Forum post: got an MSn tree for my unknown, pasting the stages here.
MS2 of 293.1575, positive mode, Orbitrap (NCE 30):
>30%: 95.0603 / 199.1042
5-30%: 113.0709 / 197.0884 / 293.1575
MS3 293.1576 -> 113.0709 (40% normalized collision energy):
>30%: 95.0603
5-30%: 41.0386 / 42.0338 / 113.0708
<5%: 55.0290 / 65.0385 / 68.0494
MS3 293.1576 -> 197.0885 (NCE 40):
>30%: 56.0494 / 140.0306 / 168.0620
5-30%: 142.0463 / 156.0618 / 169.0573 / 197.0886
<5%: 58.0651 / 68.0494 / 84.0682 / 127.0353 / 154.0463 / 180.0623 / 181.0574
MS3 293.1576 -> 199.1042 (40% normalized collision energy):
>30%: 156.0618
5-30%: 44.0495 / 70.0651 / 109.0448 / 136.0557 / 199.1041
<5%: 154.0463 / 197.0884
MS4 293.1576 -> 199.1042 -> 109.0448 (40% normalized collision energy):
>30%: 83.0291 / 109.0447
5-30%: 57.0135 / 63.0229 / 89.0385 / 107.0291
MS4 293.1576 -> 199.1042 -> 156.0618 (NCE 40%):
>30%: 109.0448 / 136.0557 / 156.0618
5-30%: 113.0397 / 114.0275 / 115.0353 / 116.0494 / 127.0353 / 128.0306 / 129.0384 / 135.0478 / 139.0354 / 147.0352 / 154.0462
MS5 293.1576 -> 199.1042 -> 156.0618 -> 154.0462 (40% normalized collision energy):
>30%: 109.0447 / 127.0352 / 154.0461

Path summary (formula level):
C15H19F2N4+ -(C5H8N2)-> C10H11F2N2+
C15H19F2N4+ -(C5H6N2)-> C10H13F2N2+ -(C2H5N)-> C8H8F2N+ -(H2)-> C8H6F2N+
What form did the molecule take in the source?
[M+H]+
What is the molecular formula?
C15H18F2N4
Candidate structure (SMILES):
c1(N2CCN(Cc3cc(C)[nH]n3)CC2)cccc(F)c1F
